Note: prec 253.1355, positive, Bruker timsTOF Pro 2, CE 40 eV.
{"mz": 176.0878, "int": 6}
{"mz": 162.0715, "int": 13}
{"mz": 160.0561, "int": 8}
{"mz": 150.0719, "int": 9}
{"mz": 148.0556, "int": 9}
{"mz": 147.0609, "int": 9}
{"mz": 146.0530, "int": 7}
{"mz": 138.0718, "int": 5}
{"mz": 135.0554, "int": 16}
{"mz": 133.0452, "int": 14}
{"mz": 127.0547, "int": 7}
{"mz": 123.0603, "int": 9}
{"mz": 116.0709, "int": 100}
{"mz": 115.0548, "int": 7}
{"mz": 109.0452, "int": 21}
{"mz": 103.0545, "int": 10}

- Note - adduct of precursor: [M+H]+
- Anyone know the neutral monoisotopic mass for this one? 252.1274
- What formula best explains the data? C13H17FN2O2
- Exercise: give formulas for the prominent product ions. 162.0715 C10H9FN+, 133.0452 C9H6F+, 116.0709 C5H10NO2+, 109.0452 C7H6F+, 103.0545 C8H7+
- Which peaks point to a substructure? 109.0452 = fluorobenzyl
- Compound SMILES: c1ccc(F)cc1C1CN(C(=O)COC)CCN1
